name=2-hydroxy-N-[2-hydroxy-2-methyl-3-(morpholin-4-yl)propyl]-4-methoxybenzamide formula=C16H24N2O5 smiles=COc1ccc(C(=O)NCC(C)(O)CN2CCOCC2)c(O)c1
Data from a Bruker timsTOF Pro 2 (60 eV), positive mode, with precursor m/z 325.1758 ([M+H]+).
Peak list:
80.026 ... 2
95.050 ... 23
100.076 ... 19
108.021 ... 13
108.081 ... 2
112.113 ... 3
123.045 ... 5
128.108 ... 5
140.108 ... 6
151.040 ... 100
158.119 ... 4
